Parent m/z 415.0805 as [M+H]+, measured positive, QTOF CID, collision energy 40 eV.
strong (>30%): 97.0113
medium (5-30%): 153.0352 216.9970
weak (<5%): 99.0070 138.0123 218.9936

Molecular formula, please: C17H19FN2O5S2
Compound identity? methyl 2-[ethyl({[(thiophen-2-yl)methyl]carbamoyl}methyl)sulfamoyl]-6-fluorobenzoate
Assigned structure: CCN(CC(=O)NCc1cccs1)S(=O)(=O)c1cccc(F)c1C(=O)OC
